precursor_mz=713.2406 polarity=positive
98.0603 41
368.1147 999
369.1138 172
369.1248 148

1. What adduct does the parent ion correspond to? [2M+Na]+
2. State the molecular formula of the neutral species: C16H19N5O2S
3. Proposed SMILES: N#Cc1ccc(C)c(S(=O)(=O)N2CCCC(Cn3cncn3)C2)c1
4. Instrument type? Bruker timsTOF Pro 2
5. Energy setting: 60 eV
6. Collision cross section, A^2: 245.3
